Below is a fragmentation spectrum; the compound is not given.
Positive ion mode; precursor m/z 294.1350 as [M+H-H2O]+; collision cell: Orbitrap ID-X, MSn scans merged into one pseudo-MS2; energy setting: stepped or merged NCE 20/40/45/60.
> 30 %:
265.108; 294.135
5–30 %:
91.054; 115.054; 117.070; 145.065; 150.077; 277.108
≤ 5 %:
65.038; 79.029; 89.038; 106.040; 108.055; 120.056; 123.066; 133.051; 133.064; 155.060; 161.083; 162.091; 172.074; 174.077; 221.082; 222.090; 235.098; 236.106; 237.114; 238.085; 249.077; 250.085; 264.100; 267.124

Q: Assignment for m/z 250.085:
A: C14H10N4O+
Q: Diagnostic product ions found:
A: 91.054 = benzyl/tropylium
Q: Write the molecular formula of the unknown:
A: C16H17N5O2
Q: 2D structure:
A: Cn1cnc2c(NCC(O)c3ccc4c(c3)CCO4)ncnc21
